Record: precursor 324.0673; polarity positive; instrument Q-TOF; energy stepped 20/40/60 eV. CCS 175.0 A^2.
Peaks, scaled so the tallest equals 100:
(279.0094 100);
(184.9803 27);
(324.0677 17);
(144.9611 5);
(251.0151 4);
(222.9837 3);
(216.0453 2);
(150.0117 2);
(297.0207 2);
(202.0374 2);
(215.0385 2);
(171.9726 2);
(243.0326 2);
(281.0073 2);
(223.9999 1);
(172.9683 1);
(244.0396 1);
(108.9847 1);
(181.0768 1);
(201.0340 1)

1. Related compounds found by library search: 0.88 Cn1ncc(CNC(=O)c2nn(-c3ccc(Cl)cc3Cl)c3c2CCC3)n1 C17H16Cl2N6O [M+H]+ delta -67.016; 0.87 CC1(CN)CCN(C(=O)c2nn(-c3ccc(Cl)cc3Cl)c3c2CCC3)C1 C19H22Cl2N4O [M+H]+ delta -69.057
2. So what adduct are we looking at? [M+H]+
3. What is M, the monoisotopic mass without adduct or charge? 323.0592
4. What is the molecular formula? C15H15Cl2N3O
5. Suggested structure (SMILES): CCNC(=O)c1nn(-c2ccc(Cl)cc2Cl)c2c1CCC2
